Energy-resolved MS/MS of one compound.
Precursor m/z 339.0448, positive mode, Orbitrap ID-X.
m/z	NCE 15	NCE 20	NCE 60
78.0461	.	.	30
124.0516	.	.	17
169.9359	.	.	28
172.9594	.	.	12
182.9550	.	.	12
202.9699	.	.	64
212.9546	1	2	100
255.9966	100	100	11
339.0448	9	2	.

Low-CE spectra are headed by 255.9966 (C10H11BrNO2+); high-CE spectra are headed by 212.9546 (C8H6BrO2+).
ADDUCT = [M+H]+
FORMULA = C13H15BrN4O2
SMILES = n1ncn(CCNC(=O)c2cc(Br)cc(OC)c2)c1C
